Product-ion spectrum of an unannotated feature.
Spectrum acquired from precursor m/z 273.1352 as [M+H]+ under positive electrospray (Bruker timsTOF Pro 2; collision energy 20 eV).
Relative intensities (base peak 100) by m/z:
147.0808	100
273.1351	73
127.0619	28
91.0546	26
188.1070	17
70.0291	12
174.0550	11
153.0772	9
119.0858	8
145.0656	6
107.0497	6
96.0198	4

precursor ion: C14H17N4O2+
fragments: 188.1070 C12H14NO+, 153.0772 C6H9N4O+, 147.0808 C10H11O+, 145.0656 C10H9O+, 127.0619 C4H7N4O+, 119.0858 C9H11+, 107.0497 C7H7O+, 91.0546 C7H7+
formula: C14H16N4O2
rdbe: 9
groups: amide; benzene ring
smiles: CC(C1Cc2ccccc2O1)N(C)C(=O)c1c[nH]nn1
name: N-[1-(2,3-dihydro-1-benzofuran-2-yl)ethyl]-N-methyl-1H-1,2,3-triazole-4-carboxamide
